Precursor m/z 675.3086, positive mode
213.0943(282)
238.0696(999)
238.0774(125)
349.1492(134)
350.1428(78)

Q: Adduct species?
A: [2M+Na]+
Q: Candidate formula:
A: C15H18N8O
Q: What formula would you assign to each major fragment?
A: 349.1492 C15H18N8NaO+; 238.0696 C10H9N5NaO+
Q: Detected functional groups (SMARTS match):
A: urea; pyrazole; pyrimidine
Q: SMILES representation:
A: N(C(=O)NCCn1cccn1)c1ccnn1-c1nc(C)cc(C)n1
Q: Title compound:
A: 3-[1-(4,6-dimethylpyrimidin-2-yl)-1H-pyrazol-5-yl]-1-[2-(1H-pyrazol-1-yl)ethyl]urea
Q: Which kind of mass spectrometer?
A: Bruker timsTOF Pro 2
Q: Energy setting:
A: 40 eV
Q: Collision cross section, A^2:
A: 290.6
